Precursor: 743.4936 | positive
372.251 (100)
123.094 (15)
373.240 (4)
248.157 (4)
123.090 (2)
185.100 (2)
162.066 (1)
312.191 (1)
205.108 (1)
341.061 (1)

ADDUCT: [2M+H]+
NEUTRAL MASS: 371.2434
FORMULA: C19H29N7O
PRECURSOR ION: C38H59N14O2+
FRAGMENTS: 372.251 C19H30N7O+, 123.094 C7H11N2+
GROUPS: amide; secondary amine; pyrrolidine; imidazole; pyrimidine
SMILES: CNC(=O)c1nc(C)c(C)c(N2CCC(NCc3cn(C(C)C)cn3)C2)n1
INSTRUMENT: Bruker timsTOF Pro 2
COLLISION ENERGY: 20/40/60 eV combined
CCS: 266.4
